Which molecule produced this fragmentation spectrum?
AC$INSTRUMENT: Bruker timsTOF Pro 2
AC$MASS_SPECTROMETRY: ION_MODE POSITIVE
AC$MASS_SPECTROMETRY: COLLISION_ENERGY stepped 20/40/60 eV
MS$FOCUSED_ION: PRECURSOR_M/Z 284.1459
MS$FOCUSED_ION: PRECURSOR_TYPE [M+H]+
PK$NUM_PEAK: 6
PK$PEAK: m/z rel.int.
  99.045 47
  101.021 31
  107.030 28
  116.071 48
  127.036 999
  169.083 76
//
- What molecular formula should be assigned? C15H19F2NO2
- Substance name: N-[1-(2,4-difluorophenyl)butyl]oxolane-3-carboxamide
- Structure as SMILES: CCCC(NC(=O)C1CCOC1)c1ccc(F)cc1F
